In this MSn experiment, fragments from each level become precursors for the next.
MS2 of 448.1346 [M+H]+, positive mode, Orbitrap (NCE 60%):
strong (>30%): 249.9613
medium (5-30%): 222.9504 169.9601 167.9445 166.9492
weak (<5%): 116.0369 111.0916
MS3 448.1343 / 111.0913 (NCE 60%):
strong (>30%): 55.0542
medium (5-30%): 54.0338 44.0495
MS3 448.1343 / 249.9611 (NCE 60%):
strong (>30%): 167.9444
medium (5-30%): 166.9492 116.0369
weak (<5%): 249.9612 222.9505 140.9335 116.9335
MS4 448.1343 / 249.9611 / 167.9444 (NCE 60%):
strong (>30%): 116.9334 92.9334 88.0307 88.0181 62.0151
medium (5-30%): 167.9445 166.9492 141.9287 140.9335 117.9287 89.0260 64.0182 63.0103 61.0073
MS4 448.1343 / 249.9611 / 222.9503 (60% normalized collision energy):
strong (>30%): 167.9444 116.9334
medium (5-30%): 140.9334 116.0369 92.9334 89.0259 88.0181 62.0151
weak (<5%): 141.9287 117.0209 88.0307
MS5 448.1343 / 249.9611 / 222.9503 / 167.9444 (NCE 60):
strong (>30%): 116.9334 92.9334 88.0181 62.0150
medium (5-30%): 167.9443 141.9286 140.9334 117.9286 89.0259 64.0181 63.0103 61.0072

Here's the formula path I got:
C20H27BrN5O2+, minus C14H16BrN3O2 gives C6H11N2+
C20H27BrN5O2+, minus C11H22N2O gives C9H5BrN3O+, minus C3H2N2O gives C6H3BrN+
C20H27BrN5O2+, minus C11H22N2O gives C9H5BrN3O+, minus CHN gives C8H4BrN2O+, minus C2HNO gives C6H3BrN+
FORMULA: C20H26BrN5O2
SMILES: CCCC(C)NC(=O)C1CCCN(C(=O)c2ccc(Br)cc2-n2cncn2)C1
